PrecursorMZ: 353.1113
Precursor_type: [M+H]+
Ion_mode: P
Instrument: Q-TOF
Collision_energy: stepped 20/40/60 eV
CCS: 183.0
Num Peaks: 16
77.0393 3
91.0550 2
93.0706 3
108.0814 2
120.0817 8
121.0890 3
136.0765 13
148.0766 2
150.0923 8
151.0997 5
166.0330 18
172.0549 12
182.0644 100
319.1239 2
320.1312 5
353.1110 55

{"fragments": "182.0644 C9H12NOS+, 172.0549 C6H10N3OS+, 166.0330 C8H8NOS+, 150.0923 C9H12NO+, 136.0765 C8H10NO+, 121.0890 C8H11N+, 120.0817 C8H10N+", "formula": "C15H20N4O2S2", "rdbe": "8", "groups": "methoxy, aniline nitrogen, thioether, pyridine, morpholine", "smiles": "COc1c(C)cnc(CSc2nnc(N3CCOCC3)s2)c1C"}
